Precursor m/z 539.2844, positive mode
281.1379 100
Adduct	[2M+Na]+
Formula	C14H18N4O
Fragments	281.1379 C14H18N4NaO+
Instrument	Bruker timsTOF Pro 2
Collision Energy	20 eV
Ccs	237.9
